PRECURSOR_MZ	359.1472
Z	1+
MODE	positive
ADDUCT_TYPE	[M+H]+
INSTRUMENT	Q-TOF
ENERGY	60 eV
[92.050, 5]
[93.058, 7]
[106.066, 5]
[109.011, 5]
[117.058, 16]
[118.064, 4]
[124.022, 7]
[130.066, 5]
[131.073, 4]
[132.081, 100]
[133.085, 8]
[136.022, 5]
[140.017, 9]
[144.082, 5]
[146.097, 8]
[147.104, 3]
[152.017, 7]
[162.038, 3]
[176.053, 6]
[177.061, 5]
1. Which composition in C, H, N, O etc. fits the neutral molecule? C16H26N2O3S2
2. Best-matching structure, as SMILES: CCS(=O)(=O)c1ccccc1NCC(C)(C)N1CCS(=O)CC1
3. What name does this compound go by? 4-(1-{[2-(ethanesulfonyl)phenyl]amino}-2-methylpropan-2-yl)-1lambda4-thiomorpholin-1-one
